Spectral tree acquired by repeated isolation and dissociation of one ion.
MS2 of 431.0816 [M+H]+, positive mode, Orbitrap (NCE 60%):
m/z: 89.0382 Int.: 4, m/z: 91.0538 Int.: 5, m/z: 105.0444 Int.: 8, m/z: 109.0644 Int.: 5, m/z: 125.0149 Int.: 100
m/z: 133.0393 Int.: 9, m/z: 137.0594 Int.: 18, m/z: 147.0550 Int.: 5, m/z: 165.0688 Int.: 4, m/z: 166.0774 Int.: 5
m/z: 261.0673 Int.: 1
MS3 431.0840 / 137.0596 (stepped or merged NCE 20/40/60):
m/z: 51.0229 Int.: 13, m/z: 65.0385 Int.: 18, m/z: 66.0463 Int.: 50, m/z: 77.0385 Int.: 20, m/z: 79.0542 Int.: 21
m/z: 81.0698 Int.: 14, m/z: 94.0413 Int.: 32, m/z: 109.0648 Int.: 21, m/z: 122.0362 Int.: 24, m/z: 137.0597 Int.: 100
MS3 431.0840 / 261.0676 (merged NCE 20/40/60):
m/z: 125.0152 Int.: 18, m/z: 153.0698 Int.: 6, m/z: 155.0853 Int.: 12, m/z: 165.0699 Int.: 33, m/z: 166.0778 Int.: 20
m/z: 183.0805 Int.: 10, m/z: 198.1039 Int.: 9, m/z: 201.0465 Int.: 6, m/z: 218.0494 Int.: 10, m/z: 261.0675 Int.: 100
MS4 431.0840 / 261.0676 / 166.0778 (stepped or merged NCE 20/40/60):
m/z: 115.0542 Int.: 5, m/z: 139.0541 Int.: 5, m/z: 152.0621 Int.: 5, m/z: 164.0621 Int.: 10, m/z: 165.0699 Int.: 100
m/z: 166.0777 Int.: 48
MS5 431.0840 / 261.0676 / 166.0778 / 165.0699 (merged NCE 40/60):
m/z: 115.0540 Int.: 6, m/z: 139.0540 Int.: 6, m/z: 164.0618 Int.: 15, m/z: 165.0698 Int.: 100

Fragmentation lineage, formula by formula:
C21H20ClN2O4S+, minus C13H11ClN2O2S gives C8H9O2+
formula	C21H19ClN2O4S
smiles	COc1cccc(C=NNS(=O)(=O)c2ccccc2)c1OCc1cccc(Cl)c1
name	N'-{2-[(3-chlorobenzyl)oxy]-3-methoxybenzylidene}benzenesulfonohydrazide
